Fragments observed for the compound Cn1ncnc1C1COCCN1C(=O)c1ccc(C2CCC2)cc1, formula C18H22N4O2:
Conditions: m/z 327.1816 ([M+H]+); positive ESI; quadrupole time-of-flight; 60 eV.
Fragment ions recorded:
major (>30%): 103.0544; 131.0495. moderate (5-30%): 77.0392. minor (<5%): 102.0466; 159.0813.
Collision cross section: 182.3
